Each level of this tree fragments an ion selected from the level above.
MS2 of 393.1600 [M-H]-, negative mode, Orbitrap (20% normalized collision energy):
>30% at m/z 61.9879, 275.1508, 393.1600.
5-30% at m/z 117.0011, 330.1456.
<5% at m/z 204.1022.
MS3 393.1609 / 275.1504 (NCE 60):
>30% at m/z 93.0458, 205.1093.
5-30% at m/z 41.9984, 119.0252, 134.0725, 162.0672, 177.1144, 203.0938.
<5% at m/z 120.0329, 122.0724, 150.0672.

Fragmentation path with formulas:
C18H25N4O4S-, minus C4H6O2S gives C14H19N4O2-
Formula	C18H26N4O4S
Smiles	CC(C)C(=O)Nc1cc(C(=O)N2CCN(C3CCS(=O)(=O)C3)CC2)ccn1
